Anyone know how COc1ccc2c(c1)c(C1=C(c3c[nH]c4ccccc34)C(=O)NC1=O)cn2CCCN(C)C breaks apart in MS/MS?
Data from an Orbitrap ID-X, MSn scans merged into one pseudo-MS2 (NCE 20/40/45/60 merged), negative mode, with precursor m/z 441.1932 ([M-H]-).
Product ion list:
{"peak_mz": [116.050, 269.071, 295.074, 296.082, 297.066, 312.077, 323.069, 339.064, 340.071, 354.087, 355.095, 425.161, 426.169, 441.192], "int": [3, 7, 2, 4, 2, 7, 4, 27, 41, 5, 20, 5, 15, 100], "annotation": ["C8H6N-", "", "", "C19H10N3O-", "", "C19H10N3O2-", "", "C20H9N3O3-", "C20H10N3O3-", "C21H12N3O3-", "C21H13N3O3-", "C25H21N4O3-", "C25H22N4O3-", "C26H25N4O3-"]}
